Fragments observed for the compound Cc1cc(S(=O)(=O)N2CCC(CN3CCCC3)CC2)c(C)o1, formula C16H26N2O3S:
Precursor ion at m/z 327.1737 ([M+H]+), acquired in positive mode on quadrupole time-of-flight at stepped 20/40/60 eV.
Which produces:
84.0814 6 C5H10N+
95.0501 5 C6H7O+
98.0971 14 C6H12N+
111.0448 21
159.0120 36 C6H7O3S+
192.1392 11
256.1012 100 C12H18NO3S+
327.1740 100 C16H27N2O3S+
